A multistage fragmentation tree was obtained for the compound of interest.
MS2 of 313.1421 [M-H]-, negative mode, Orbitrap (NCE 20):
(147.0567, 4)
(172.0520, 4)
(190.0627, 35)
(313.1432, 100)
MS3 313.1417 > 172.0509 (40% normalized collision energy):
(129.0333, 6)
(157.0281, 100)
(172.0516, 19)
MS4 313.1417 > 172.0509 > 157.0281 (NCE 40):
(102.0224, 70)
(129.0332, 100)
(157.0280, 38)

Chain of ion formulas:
C15H17N6O2- -(C6H11N3O)-> C9H6N3O- -(CH3)-> C8H3N3O-
1. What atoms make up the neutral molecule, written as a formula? C15H18N6O2
2. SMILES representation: CC(C)c1n[nH]c(CNC(=O)c2ccc3[nH]c(=O)n(C)c3c2)n1
